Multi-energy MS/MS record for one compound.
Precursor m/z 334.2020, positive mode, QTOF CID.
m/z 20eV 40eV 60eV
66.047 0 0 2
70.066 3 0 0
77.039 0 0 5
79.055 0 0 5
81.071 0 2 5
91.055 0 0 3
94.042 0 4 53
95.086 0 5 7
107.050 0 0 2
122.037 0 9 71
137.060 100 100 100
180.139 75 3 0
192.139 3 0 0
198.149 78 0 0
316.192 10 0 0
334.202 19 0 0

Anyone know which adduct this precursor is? [M+H]+
Main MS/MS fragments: 198.149 C11H20NO2+; 180.139 C11H18NO+; 137.060 C8H9O2+; 122.037 C7H6O2+; 94.042 C6H6O+
Anyone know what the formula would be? C19H27NO4
SMILES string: COc1cc(CN(C(=O)CC2CCCCC2O)C2CC2)ccc1O
